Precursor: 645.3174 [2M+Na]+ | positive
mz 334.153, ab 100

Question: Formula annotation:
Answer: C18H21N3O2
Question: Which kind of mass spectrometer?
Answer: Bruker timsTOF Pro 2
Question: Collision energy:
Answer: 40 eV
Question: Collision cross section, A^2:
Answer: 270.5
